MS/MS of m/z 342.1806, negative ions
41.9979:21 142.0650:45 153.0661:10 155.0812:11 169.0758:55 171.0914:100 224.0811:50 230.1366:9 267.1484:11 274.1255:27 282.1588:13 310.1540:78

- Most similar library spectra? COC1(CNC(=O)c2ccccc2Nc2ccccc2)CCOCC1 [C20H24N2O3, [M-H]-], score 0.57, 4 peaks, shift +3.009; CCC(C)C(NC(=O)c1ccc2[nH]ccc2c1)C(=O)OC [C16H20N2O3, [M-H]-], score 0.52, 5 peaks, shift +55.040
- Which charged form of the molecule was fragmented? [M-H]-
- Neutral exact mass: 343.1896
- Elemental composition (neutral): C19H25N3O3
- Likely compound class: Organic acids and derivatives / Carboxylic acids and derivatives
- Structure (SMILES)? COC(=O)C(CC(C)C)NC(=O)N1CCc2c([nH]c3ccccc23)C1
- MS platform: Orbitrap ID-X
- Energy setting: NCE 30
